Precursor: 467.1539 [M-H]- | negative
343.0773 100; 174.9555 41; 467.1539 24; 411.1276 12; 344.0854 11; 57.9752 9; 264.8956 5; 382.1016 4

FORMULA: C27H24N4O2S
RDBE: 18
GROUPS: amide; alcohol; tertiary amine; benzene ring; pyrrolidine; imidazole; thiazole
SMILES: O=C(Nc1ccccc1-c1cn2c(CN3CCC(O)C3)csc2n1)c1ccc2ccccc2c1
INSTRUMENT: Orbitrap ID-X
COLLISION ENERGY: NCE 30%
